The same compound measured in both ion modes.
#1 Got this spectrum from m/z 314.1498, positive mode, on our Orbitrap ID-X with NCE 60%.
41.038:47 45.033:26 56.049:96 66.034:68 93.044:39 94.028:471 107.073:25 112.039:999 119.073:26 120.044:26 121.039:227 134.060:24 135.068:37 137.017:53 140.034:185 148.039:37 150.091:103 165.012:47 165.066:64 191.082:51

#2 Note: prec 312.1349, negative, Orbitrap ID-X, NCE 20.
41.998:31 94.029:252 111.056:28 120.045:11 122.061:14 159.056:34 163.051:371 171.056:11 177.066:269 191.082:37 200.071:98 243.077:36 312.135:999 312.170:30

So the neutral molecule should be 313.1425 from 314.1498 as [M+H]+; 313.1422 from 312.1349 as [M-H]-.
Give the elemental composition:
C17H19N3O3
Which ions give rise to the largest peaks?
from the [M-H]- precursor, 200.071 C12H10NO2-, 191.082 C10H11N2O2-, 177.066 C9H9N2O2-, 163.051 C8H7N2O2-, 94.029 C5H4NO-
What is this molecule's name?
6-[4-(3-methoxyphenyl)piperazine-1-carbonyl]-1,2-dihydropyridin-2-one
Propose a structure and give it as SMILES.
COc1cccc(N2CCN(C(=O)c3cccc(=O)[nH]3)CC2)c1
